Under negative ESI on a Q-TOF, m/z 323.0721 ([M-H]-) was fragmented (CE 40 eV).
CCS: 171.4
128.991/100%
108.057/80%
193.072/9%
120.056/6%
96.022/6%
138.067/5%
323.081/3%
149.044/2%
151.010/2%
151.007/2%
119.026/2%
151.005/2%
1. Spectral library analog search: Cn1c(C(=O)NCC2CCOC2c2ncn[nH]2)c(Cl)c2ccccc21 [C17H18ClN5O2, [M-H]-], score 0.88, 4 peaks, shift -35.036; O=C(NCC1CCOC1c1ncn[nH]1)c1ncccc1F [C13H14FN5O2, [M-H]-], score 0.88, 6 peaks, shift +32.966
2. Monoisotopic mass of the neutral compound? 324.0789
3. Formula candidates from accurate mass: C14H14ClFN4O2 (+1.4 ppm), C12H19ClFN2O3P (-3.7 ppm), C17H18F2S2 (-7.5 ppm); 86 CHNOPSFCl formulas within 10 ppm
4. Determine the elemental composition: C14H14ClFN4O2
5. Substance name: 3-chloro-2-fluoro-N-{[(2S,3S)-2-(1H-1,2,4-triazol-5-yl)oxolan-3-yl]methyl}benzamide
6. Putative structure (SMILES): O=C(NCC1CCOC1c1ncn[nH]1)c1cccc(Cl)c1F
